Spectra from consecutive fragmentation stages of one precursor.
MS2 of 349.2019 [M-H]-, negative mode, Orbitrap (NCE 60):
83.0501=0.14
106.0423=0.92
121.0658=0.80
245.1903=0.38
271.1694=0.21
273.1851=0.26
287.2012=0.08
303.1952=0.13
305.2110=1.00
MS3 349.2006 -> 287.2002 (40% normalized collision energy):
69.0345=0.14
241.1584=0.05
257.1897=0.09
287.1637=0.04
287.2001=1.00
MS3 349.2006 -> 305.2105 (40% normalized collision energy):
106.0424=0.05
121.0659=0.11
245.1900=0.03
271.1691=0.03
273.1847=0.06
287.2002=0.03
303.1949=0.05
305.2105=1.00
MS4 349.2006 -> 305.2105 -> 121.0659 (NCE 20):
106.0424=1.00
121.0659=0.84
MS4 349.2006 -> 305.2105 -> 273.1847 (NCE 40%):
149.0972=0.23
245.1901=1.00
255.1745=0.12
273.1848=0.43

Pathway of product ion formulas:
C20H29O5- -(CH2O3)-> C19H27O2-
C20H29O5- -(CO2)-> C19H29O3- -(C11H20O2)-> C8H9O-
C20H29O5- -(CO2)-> C19H29O3- -(CH4O)-> C18H25O2-
Candidate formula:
C20H30O5
Connectivity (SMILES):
CC1C2=CC(=O)OC2(O)CC2C1C(O)CC1C(C)(CO)CCCC21C
